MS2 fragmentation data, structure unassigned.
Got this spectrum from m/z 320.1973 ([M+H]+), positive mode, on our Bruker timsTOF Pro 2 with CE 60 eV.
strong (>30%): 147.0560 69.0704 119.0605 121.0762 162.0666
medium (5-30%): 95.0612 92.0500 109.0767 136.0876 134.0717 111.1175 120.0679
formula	C17H25N3O3
smiles	n1c(C(=O)O)cc2n1CCCC2NC(=O)C(C)(C)C1CCCC1
